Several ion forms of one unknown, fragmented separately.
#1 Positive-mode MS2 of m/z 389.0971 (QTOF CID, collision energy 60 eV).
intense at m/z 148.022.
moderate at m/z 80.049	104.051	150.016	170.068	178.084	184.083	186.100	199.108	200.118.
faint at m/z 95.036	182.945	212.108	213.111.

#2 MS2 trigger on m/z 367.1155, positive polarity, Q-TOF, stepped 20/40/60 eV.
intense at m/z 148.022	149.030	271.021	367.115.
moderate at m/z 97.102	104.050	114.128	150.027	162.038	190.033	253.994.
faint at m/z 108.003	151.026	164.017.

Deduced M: 366.1079 from 389.0971 as [M+Na]+; 366.1082 from 367.1155 as [M+H]+.
- Determine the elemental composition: C17H22N2O3S2
- Which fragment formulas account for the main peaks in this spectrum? from the [M+Na]+ precursor, 212.108 C9H19NNaOS+, 148.022 C8H6NS+, 104.051 C7H6N+, 95.036 C5H5NO+, 80.049 C5H6N+
- Structure, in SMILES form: CC1CCCCC1NC(=O)CS(=O)(=O)Cc1nc2ccccc2s1
